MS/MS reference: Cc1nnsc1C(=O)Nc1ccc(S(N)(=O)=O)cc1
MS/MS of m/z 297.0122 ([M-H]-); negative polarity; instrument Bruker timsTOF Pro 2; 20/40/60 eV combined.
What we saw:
peaks = [
    (197.003, 100, "C7H5N2O3S-"),
    (70.997, 24),
    (209.039, 18),
    (297.013, 12, "C10H9N4O3S2-"),
    (133.041, 8),
    (269.006, 8),
    (130.066, 7),
    (129.059, 6),
    (105.046, 5),
    (77.966, 3, "NO2S-"),
    (145.053, 3)
]
CCS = 164.5
